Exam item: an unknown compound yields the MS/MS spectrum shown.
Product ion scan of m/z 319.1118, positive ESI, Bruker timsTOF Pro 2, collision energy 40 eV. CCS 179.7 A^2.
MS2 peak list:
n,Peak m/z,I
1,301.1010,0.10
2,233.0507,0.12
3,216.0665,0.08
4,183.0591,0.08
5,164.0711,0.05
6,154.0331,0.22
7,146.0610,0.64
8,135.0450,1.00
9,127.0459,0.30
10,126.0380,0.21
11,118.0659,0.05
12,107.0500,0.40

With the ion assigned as [M+H]+, the free molecule has mass 319.1118 - 1.0073 = 318.1045.
formula_candidates=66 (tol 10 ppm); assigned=C16H18N2O3S; error=+2.2 ppm; rdbe=9
Working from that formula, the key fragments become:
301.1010 C16H17N2O2S+, loss of water (H2O)
183.0591 C8H11N2OS+, loss of C8H8O2
154.0331 C7H8NOS+, loss of C9H11NO2
146.0610 C9H8NO+, loss of C7H11NO2S
135.0450 C8H7O2+, loss of C8H12N2OS
127.0459 C6H9NS+, loss of C10H10NO3
126.0380 C6H8NS+, loss of C10H11NO3
118.0659 C8H8N+, loss of C8H11NO3S
107.0500 C7H7O+, loss of C9H12N2O2S
Pretty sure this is CCCc1ncc(C(=O)N(C)Cc2ccc(C(=O)O)cc2)s1 - formula checks out as C16H18N2O3S.
